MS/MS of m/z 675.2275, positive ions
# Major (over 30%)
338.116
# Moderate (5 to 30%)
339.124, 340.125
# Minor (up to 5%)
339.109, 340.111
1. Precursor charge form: [2M+H]+
2. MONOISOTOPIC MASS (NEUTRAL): 337.1096
3. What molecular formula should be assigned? C15H19N3O4S
4. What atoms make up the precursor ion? C30H39N6O8S2+
5. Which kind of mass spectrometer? Bruker timsTOF Pro 2
6. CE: 20 eV
